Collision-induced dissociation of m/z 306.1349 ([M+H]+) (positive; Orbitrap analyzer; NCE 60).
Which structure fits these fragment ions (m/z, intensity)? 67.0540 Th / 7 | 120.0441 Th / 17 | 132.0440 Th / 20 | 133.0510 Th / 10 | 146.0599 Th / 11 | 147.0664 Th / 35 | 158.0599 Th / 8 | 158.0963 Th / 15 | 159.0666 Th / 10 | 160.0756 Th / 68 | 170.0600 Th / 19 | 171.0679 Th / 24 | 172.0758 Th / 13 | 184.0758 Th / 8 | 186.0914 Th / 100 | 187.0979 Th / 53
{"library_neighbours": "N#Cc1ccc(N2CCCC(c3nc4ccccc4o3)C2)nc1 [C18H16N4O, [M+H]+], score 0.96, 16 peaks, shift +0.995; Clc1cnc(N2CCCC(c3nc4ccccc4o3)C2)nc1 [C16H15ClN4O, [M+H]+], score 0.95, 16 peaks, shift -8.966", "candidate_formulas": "C17H15N5O (-0.1 ppm), C17H23NS2 (+1.4 ppm), C9H19N7O3S (+2.0 ppm), C14H16FN5O2 (-3.9 ppm), C12H15F4N5 (+4.1 ppm); 16 CHNOPSFCl formulas within 5 ppm", "formula": "C17H15N5O", "smiles": "N#Cc1nccnc1N1CCCC(c2nc3ccccc3o2)C1", "name": "3-[3-(1,3-Benzoxazol-2-yl)piperidin-1-yl]pyrazine-2-carbonitrile"}
